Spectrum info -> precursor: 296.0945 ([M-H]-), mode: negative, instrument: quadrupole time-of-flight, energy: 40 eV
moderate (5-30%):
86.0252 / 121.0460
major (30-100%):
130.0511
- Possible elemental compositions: C18H11N5 (+1.1 ppm), C14H16FNO5 (+1.8 ppm), C14H19NO4S (-5.7 ppm), C9H16F5NO4 (+6.2 ppm); 31 CHNOPSFCl formulas within 10 ppm
- Write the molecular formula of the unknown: C14H16FNO5
- Elemental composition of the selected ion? C14H15FNO5-
- Annotate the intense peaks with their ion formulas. 130.0511 C5H8NO3-, 121.0460 C8H6F-, 86.0252 C3H4NO2-
- Tentative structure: O=C(O)CC(NC(=O)C1COCCO1)c1ccc(F)cc1
- Identify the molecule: 3-[(1,4-dioxan-2-yl)formamido]-3-(4-fluorophenyl)propanoic acid
